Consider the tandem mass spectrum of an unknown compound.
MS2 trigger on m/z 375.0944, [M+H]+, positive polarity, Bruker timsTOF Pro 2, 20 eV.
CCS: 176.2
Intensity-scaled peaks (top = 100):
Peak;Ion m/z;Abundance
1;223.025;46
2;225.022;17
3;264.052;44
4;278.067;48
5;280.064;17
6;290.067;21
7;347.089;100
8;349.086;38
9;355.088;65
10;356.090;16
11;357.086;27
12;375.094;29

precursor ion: C14H15ClF3N6O+
fragments: 355.088 C14H14ClF2N6O+, 278.067 C11H12ClF3N3+, 223.025 C8H7ClF3N2+
formula: C14H14ClF3N6O
smiles: O=C(Cn1ccnn1)N1CCN(c2ncc(C(F)(F)F)cc2Cl)CC1
